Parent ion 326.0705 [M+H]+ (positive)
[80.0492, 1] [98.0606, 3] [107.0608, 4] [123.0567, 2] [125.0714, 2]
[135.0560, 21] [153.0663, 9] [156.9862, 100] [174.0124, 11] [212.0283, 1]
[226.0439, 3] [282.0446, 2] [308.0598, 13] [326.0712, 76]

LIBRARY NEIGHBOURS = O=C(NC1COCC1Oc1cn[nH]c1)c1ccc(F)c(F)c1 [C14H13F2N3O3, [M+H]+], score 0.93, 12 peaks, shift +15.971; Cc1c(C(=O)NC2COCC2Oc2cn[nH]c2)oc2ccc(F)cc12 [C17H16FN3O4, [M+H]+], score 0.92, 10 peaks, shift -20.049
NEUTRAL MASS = 325.0629
FORMULA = C14H13ClFN3O3
SMILES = O=C(NC1COCC1Oc1cn[nH]c1)c1cccc(F)c1Cl
NAME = 2-chloro-3-fluoro-N-[(3S,4S)-4-(1H-pyrazol-4-yloxy)oxolan-3-yl]benzamide
INSTRUMENT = Bruker timsTOF Pro 2
COLLISION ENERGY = 20 eV
CCS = 165.4
